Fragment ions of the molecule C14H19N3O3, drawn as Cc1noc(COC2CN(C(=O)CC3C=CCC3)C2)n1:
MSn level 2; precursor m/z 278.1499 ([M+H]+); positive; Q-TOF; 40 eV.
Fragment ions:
ion at 183.0925, 11;
ion at 170.0923, 10 "C7H12N3O2+";
ion at 153.0665, 12 "C7H9N2O2+";
ion at 141.0668, 8 "C6H9N2O2+";
ion at 115.0511, 11 "C4H7N2O2+";
ion at 109.0649, 11 "C7H9O+";
ion at 99.0562, 11 "C4H7N2O+";
ion at 97.0397, 70 "C4H5N2O+";
ion at 95.0607, 29 "C5H7N2+";
ion at 81.0696, 21 "C6H9+";
ion at 69.0448, 15 "C3H5N2+";
ion at 67.0542, 100 "C5H7+"
Ion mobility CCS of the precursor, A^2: 161.7
